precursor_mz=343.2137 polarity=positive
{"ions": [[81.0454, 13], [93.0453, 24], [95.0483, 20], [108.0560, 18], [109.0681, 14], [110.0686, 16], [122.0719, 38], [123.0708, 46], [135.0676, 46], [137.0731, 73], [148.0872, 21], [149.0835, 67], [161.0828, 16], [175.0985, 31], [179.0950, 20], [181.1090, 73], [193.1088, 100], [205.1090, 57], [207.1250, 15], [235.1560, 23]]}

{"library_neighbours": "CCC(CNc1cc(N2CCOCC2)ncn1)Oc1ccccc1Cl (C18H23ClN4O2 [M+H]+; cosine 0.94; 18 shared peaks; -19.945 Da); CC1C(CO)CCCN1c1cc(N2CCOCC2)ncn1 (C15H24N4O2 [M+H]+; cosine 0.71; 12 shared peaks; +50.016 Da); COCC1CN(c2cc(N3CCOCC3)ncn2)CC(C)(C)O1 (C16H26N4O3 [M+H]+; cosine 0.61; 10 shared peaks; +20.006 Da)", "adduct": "[M+H]+", "formula": "C19H26N4O2", "smiles": "CCC(CNc1cc(N2CCOCC2)ncn1)Oc1cccc(C)c1", "name": "N-[2-(3-methylphenoxy)butyl]-6-(morpholin-4-yl)pyrimidin-4-amine", "instrument": "Bruker timsTOF Pro 2", "collision_energy": "60 eV", "ccs": "190.8"}
